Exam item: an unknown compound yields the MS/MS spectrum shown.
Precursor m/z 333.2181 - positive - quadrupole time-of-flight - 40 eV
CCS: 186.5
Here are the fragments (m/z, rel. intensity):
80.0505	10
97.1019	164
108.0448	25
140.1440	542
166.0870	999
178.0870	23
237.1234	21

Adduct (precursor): [M+H]+. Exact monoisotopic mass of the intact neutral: 332.2100. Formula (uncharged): C19H28N2O3. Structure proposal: CC1CCC(N(C)CC(=O)Nc2ccc3c(c2)OCCCO3)CC1.
